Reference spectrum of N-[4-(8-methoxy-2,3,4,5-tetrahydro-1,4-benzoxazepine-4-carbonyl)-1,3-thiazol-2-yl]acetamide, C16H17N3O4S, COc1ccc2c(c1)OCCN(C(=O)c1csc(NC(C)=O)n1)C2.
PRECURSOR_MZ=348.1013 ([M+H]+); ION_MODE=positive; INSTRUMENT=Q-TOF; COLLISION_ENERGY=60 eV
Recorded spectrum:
strong, above 30% of base peak: [126.0128,126.9970,170.0393]
medium, 5-30%: [99.0017,168.0240]
weak, below 5%: [83.9909,169.0078]
CCS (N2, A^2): 179.8
